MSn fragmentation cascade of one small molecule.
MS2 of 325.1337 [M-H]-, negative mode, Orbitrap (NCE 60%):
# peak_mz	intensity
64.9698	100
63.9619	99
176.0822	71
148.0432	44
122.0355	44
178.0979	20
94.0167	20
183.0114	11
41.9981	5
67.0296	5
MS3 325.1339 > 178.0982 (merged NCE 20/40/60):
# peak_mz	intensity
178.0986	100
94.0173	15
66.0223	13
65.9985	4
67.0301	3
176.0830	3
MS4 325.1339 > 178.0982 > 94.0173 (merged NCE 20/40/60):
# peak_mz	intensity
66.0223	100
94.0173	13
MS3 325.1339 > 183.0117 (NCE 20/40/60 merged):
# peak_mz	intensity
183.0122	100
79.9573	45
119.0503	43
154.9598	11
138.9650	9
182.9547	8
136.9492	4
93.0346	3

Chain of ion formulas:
C14H21N4O3S- -(C5H9NO2S)-> C9H12N3O- -(C5H10N)-> C4H2N2O-
Predicted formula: C14H22N4O3S. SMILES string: O=C(c1cn[nH]c1)N1CCC(S(=O)(=O)N2CCCCC2)CC1.
